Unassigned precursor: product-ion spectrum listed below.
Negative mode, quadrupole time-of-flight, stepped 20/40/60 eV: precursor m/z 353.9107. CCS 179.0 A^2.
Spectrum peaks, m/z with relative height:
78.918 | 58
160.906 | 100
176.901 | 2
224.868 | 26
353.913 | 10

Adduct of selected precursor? [M-H]-
What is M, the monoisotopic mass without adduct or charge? 354.9184
Ion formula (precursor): C9H9BrNO5S2-
Product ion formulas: 224.868 C4H2BrO2S2-, 160.906 C4H2BrS-, 78.918 Br-
Formula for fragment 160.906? C4H2BrS-
What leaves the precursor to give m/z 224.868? C5H7NO3
Which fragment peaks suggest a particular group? 78.918 = bromide
What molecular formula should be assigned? C9H10BrNO5S2
How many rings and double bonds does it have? 5
Functional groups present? carboxylic acid, sulfonamide, morpholine, thiophene, aryl bromide
Tentative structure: O=C(O)C1COCCN1S(=O)(=O)c1sccc1Br
